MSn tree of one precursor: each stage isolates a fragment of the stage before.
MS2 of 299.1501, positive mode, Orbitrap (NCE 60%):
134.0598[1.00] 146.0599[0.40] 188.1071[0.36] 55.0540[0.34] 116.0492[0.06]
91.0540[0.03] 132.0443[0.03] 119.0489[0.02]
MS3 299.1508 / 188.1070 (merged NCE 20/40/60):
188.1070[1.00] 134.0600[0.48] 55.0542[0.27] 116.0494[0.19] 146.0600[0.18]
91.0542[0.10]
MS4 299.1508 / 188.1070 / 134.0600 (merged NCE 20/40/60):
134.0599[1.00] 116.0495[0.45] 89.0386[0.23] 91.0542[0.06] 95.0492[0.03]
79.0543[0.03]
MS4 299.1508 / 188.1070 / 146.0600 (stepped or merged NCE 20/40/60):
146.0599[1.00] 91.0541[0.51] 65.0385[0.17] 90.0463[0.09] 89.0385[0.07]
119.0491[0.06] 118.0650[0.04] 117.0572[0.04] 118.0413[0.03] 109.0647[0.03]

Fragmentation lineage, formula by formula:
C16H19N4O2+, minus C4H5N3O gives C12H14NO+, minus C4H6 gives C8H8NO+
C16H19N4O2+, minus C4H5N3O gives C12H14NO+, minus C3H6 gives C9H8NO+
1. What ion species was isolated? [M+H]+
2. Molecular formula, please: C16H18N4O2
3. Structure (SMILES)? C1(=O)c2ccccc2CN1C(C(=O)Nc1cn[nH]c1)C(C)C
